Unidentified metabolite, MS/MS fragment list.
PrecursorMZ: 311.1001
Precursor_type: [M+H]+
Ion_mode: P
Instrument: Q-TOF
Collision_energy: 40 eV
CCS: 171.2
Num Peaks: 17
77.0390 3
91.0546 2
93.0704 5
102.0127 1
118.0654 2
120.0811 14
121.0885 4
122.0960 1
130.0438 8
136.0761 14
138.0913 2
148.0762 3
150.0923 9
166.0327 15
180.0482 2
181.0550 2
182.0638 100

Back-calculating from [M+H]+, 311.1001 - 1.0073 yields a neutral mass of 310.0928 Da.
Taking C13H18N4OS2 from the 60 candidates at 10 ppm (+2.0 ppm error, RDBE 7).
Top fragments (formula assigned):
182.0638 C9H12NOS+, loss of C4H7N3S
166.0327 C8H8NOS+, loss of C5H11N3S
150.0923 C9H12NO+, loss of C4H7N3S2
148.0762 C9H10NO+, loss of C4H9N3S2
136.0761 C8H10NO+, loss of C5H9N3S2
130.0438 C4H8N3S+, loss of C9H11NOS
121.0885 C8H11N+, loss of C5H8N3OS2
120.0811 C8H10N+, loss of C5H9N3OS2
These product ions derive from CCNc1nnc(SCc2ncc(C)c(OC)c2C)s1, molecular formula C13H18N4OS2.
